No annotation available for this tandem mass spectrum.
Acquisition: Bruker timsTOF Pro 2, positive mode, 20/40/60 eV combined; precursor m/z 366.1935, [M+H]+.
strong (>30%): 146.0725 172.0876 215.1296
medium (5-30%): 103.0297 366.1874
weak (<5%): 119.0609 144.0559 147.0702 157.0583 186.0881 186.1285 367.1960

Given [M+H]+, one obtains M = 366.1935 - 1.0073 = 365.1862 Da.
Taking C20H23N5O2 from the 39 candidates at 10 ppm (+2.9 ppm error, RDBE 12).
Peak-by-peak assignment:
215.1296 C12H15N4+, loss of C8H9NO2
172.0876 C10H10N3+, loss of C10H14N2O2
146.0725 C8H8N3+, loss of C12H16N2O2
103.0297 C6H3N2+, loss of C14H21N3O2
Fragment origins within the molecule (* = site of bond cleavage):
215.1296 *C(C)N1CCN(c2cc(C#N)ccn2)CC1
172.0876 *CCN(CC*)c1cc(C#N)ccn1
103.0297 *c1cc(C#N)ccn1
These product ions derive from COc1ccccc1NC(=O)C(C)N1CCN(c2cc(C#N)ccn2)CC1, molecular formula C20H23N5O2.
